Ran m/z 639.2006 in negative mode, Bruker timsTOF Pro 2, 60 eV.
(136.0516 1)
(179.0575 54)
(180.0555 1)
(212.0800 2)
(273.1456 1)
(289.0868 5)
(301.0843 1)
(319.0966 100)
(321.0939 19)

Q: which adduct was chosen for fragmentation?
[2M-H]-
Formula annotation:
C15H17ClN4O2
Name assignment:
2-chloro-4,5-dimethyl-N-[(2R,3S)-2-(1H-1,2,4-triazol-5-yl)oxolan-3-yl]benzamide
Structural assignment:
Cc1cc(Cl)c(C(=O)NC2CCOC2c2ncn[nH]2)cc1C
